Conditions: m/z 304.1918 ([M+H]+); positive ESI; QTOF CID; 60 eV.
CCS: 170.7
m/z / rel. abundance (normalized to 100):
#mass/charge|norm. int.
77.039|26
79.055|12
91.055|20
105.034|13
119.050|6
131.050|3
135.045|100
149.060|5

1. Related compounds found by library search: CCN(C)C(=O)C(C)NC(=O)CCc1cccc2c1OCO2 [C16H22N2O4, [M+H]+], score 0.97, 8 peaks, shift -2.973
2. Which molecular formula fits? C18H25NO3
3. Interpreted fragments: 135.045 C8H7O2+, 91.055 C7H7+, 77.039 C6H5+
4. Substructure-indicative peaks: 91.055 = benzyl/tropylium; 77.039 = phenyl
5. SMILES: CCCC1CCCCN1C(=O)CCc1cccc2c1OCO2
